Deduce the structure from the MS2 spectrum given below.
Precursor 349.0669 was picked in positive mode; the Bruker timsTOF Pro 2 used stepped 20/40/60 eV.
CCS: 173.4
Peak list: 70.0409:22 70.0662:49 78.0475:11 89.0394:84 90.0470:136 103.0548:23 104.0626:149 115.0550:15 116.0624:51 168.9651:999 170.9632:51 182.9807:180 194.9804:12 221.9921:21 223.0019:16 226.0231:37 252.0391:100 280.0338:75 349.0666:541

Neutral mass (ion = [M+H]+): 349.0669 - 1.0073 = 348.0596 Da.
Elemental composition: C15H17BrN4O, +3.0 ppm, RDBE 9.
Observed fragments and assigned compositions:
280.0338 C13H15BrNO+, loss of C2H3N3
252.0391 C12H15BrN+, loss of C3H3N3O
168.9651 C7H6Br+, loss of C8H12N4O
90.0470 C7H6+, loss of C8H12BrN4O
89.0394 C7H5+, loss of C8H13BrN4O
Candidate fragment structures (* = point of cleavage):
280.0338 *C(C)C(=O)N(Cc1cccc(Br)c1)C1CC1
168.9651 *Cc1cccc(Br)c1
90.0470 *Cc1cccc(*)c1
89.0394 *Cc1cccc(*)c1
Taken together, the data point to N-[(3-bromophenyl)methyl]-N-cyclopropyl-2-(1H-1,2,4-triazol-1-yl)propanamide (C15H17BrN4O; CC(C(=O)N(Cc1cccc(Br)c1)C1CC1)n1cncn1).
